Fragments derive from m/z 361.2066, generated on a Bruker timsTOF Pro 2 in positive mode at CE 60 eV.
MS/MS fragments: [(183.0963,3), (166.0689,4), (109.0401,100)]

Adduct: [M+H]+
Formula: C19H28N4OS
Smiles: c1(C(=O)N2CCC(c3ncc(C)s3)CC2)cc(C)n(C(CC)CC)n1
Name: 4-(5-methyl-1,3-thiazol-2-yl)-1-[5-methyl-1-(pentan-3-yl)-1H-pyrazole-3-carbonyl]piperidine
